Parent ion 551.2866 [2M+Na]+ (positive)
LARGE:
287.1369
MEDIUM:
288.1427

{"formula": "C14H20N2O3", "instrument": "Bruker timsTOF Pro 2", "collision_energy": "stepped 20/40/60 eV", "ccs": "217.1"}
